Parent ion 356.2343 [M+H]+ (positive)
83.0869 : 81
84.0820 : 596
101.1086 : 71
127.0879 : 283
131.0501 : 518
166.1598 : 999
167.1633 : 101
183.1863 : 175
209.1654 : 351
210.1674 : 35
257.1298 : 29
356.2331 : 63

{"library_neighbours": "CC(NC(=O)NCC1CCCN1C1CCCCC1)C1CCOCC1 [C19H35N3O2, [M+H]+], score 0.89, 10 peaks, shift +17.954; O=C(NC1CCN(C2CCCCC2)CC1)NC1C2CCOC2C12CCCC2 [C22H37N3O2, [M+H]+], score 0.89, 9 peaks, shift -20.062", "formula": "C21H29N3O2", "precursor_ion": "C21H30N3O2+", "smiles": "C(=O)(NCc1cc2ccccc2o1)NC1CCN(C2CCCCC2)CC1", "instrument": "Bruker timsTOF Pro 2", "collision_energy": "40 eV", "ccs": "188.9"}
